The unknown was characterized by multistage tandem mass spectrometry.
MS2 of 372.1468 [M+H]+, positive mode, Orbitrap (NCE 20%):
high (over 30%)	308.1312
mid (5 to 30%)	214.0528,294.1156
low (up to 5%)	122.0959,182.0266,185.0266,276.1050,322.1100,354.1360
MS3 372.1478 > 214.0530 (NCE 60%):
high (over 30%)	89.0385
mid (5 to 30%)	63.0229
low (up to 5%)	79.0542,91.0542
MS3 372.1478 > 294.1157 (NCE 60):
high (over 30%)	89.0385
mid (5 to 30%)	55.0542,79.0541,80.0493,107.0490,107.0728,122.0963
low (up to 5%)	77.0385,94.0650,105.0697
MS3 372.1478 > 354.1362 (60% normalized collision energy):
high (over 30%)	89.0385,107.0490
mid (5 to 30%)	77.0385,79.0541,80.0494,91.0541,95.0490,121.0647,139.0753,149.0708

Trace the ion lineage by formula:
C17H26NO6S+ -(C8H14O3)-> C9H12NO3S+
C17H26NO6S+ -(C2H6O3)-> C15H20NO3S+
C17H26NO6S+ -(H2O)-> C17H24NO5S+
1. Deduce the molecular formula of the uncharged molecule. C17H25NO6S
2. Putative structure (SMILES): COCc1cccc(S(=O)(=O)N2CCC(O)(C(C)(C)C(=O)O)CC2)c1
